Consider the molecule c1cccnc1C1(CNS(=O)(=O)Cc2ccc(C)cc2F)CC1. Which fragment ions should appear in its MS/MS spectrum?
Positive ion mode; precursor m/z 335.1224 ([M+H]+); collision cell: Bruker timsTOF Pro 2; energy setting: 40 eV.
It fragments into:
| m/z | rel. int. |
|---|---|
| 77.040 | 3 |
| 103.055 | 6 |
| 117.058 | 10 |
| 123.061 | 100 |
| 132.082 | 13 |
CCS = 174.5
